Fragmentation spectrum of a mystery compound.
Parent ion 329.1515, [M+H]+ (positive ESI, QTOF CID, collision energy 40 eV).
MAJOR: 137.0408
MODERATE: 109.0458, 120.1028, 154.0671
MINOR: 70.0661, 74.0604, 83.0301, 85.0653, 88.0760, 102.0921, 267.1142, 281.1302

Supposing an [M+H]+ ion, M works out to 329.1515 - 1.0073 = 328.1442 Da.
formula_candidates=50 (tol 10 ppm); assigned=C15H21FN2O5; error=+2.4 ppm; rdbe=6
Fragment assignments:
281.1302 C14H18FN2O3+, loss of CH4O2
267.1142 C13H16FN2O3+, loss of C2H6O2
154.0671 C8H9FNO+, loss of C7H13NO4
137.0408 C8H6FO+, loss of C7H16N2O4
120.1028 C5H14NO2+, loss of C10H8FNO3
109.0458 C7H6F+, loss of C8H16N2O5; fluorobenzyl
102.0921 C5H12NO+, loss of C10H10FNO4
74.0604 C3H8NO+, loss of C12H14FNO4
ID: COCCC(CO)NC(=O)NCc1cc(F)cc2c1OCOC2  FORMULA: C15H21FN2O5
